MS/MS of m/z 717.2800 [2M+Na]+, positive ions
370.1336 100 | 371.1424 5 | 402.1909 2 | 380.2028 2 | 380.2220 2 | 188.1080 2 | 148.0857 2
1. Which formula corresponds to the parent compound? C18H19F2N3O2
2. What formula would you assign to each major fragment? 370.1336 C18H19F2N3NaO2+
3. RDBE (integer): 10
4. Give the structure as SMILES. O=C(NCc1ccc(C(F)F)cc1)c1cc(N2CCOCC2)ccn1
5. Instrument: Bruker timsTOF Pro 2
6. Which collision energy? stepped 20/40/60 eV
7. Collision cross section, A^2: 257.1
